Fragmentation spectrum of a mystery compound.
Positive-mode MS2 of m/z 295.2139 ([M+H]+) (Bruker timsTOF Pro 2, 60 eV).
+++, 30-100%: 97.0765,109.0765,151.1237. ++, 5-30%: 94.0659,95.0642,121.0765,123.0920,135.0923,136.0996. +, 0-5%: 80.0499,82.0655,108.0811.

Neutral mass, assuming [M+H]+: 295.2139 - 1.0073 = 294.2066 Da.
Accurate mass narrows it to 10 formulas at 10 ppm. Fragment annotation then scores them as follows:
C8H26N10S +1.2 ppm, 26%
C15H26N4O2 +3.6 ppm, 93%
C10H24F2N8 -8.8 ppm, 25%
C8H23FN10O +8.8 ppm, 38%
Consensus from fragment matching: C15H26N4O2 (+3.6 ppm error, RDBE 5).
MS2 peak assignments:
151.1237 C9H15N2+, loss of C6H12N2O2
135.0923 C8H11N2+, loss of C7H16N2O2
123.0920 C7H11N2+, loss of C8H16N2O2
109.0765 C6H9N2+, loss of C9H18N2O2
97.0765 C5H9N2+, loss of C10H18N2O2
Cleaved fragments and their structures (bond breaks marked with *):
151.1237 *Cc1cn(C)nc1C(C)(C)C
135.0923 *c1cn(C)nc1C(C)(C)C
97.0765 *Cc1cn(C)nc1*
Pretty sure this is 3-(2-{[(3-tert-butyl-1-methyl-1H-pyrazol-4-yl)methyl](methyl)amino}ethyl)-1,3-oxazolidin-2-one, C15H26N4O2, SMILES CN(CCN1CCOC1=O)Cc1cn(C)nc1C(C)(C)C.
